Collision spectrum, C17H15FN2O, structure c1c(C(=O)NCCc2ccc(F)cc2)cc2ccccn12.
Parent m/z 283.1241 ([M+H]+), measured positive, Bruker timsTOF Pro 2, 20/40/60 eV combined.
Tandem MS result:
+++ >30%	118.0656 [C8H8N+] 283.1250 [C17H16FN2O+]
++ 5-30%	77.0387 [C6H5+] 91.0545 [C7H7+] 103.0546 [C8H7+] 116.0500 [C8H6N+] 117.0577 [C8H7N+] 123.0608 [C8H8F+] 144.0449 [C9H6NO+]
+ <5%	89.0388 [C7H5+]
